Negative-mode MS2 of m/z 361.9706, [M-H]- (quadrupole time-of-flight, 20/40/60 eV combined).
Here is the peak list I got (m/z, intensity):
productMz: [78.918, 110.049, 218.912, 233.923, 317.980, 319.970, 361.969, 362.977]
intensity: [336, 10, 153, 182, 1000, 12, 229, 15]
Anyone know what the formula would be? C12H14BrNO5S
Which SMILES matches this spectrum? COC1(C(=O)O)CCN(S(=O)(=O)c2cccc(Br)c2)C1
